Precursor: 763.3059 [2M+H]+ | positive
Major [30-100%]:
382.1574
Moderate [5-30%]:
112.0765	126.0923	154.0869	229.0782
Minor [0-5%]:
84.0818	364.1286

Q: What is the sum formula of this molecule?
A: C21H20FN3O3
Q: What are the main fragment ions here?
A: 126.0923 C7H12NO+; 112.0765 C6H10NO+
Q: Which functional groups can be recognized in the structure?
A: amide, benzene ring, piperidine, aryl fluoride
Q: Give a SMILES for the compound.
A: CC(=O)N1CCC(C(=O)Nc2ccc3nc(-c4ccc(F)cc4)oc3c2)CC1
Q: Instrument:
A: Bruker timsTOF Pro 2
Q: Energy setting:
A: 20/40/60 eV combined
Q: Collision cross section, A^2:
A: 272.4
